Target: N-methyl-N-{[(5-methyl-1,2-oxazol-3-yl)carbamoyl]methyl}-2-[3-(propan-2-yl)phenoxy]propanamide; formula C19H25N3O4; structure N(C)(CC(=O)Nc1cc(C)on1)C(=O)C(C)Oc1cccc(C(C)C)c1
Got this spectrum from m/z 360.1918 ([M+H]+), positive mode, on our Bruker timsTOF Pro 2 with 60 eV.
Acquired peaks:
peakList:
  - [91.055, 100]
  - [119.086, 48]
  - [121.065, 28]
  - [107.050, 13]
  - [103.055, 13]
  - [117.071, 12]
  - [93.070, 11]
  - [99.056, 10]
  - [163.112, 10]
  - [104.062, 9]
  - [77.039, 7]
  - [126.056, 7]
  - [79.054, 6]
  - [115.055, 6]
  - [98.060, 6]
  - [125.071, 4]
  - [95.050, 3]
  - [127.064, 2]
  - [147.093, 2]
Collision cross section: 184.0
